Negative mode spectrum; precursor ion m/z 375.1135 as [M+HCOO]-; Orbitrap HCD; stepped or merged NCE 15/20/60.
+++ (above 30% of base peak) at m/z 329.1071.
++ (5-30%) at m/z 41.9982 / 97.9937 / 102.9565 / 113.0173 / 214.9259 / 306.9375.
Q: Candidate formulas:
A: C10H17F3N4O5 (+0.6 ppm), C16H18N4O2S (+0.8 ppm), C14H20FN2O4P (+2.5 ppm), C13H25ClFO4P (-3.0 ppm), C14H23N2O3PS (-4.3 ppm); 31 CHNOPSFCl formulas within 5 ppm
Q: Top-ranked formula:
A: C16H18N4O2S
Q: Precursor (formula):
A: C17H19N4O4S-
Q: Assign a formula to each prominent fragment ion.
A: 329.1071 C16H17N4O2S-, 113.0173 C4H5N2S-, 41.9982 CNO-
Q: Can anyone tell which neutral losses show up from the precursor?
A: CH2O2 (formic acid from the adduct) to 329.1071
Q: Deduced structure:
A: C=CCNC(=O)CNC(=O)c1cccc(-n2ccnc2SC)c1
